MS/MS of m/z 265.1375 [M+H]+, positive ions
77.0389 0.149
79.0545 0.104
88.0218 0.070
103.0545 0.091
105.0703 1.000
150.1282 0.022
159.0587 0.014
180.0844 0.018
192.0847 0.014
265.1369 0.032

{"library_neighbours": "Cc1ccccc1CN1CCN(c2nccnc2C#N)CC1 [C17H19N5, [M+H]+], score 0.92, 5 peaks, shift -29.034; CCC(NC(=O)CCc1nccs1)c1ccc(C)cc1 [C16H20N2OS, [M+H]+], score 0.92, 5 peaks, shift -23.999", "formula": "C14H20N2OS", "fragments": "105.0703 C8H9+, 103.0545 C8H7+, 88.0218 C3H6NS+, 79.0545 C6H7+, 77.0389 C6H5+", "groups": "amide; secondary amine; thioether; benzene ring", "smiles": "CCN(Cc1ccccc1C)C(=O)C1CSCN1", "instrument": "Bruker timsTOF Pro 2", "collision_energy": "20/40/60 eV combined", "ccs": "162.5"}
